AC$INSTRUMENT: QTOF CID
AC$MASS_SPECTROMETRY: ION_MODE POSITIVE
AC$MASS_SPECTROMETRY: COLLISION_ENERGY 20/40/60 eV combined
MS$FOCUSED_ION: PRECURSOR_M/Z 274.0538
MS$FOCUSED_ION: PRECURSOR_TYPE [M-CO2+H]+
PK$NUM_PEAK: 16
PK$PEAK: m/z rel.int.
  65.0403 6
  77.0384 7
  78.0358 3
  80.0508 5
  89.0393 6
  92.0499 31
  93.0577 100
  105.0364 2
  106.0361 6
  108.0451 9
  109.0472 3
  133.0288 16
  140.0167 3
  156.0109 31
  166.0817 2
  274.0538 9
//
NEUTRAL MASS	317.0358
PRECURSOR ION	C14H12NO3S+
FRAGMENTS	156.0109 C6H6NO2S+, 108.0451 C6H6NO+, 93.0577 C6H7N+, 92.0499 C6H6N+, 77.0384 C6H5+
DIAGNOSTIC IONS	77.0384 = phenyl
FORMULA	C15H11NO5S
RDBE	11
GROUPS	carboxylic acid, aniline nitrogen, sulfonamide, benzene ring, furan
SMILES	O=C(O)c1ccc(NS(=O)(=O)c2cc3ccccc3o2)cc1
NAME	4-(1-benzofuran-2-sulfonamido)benzoic acid
